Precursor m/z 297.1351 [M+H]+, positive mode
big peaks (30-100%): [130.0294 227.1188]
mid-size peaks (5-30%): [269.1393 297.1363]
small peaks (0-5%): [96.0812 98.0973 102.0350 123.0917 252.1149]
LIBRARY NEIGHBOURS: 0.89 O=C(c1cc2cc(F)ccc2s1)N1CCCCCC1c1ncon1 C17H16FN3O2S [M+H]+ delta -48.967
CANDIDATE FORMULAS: C16H16N4O2 (+1.7 ppm), C15H20O6 (+6.2 ppm), C13H22F2O3S (+6.9 ppm); 29 CHNOPSFCl formulas within 10 ppm
FORMULA: C16H16N4O2
NEUTRAL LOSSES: CO (carbon monoxide) to 269.1393
SMILES: N#Cc1ccc(C(=O)N2CCCCCC2c2ncon2)cc1
INSTRUMENT: Bruker timsTOF Pro 2
COLLISION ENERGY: 20 eV
CCS: 169.5
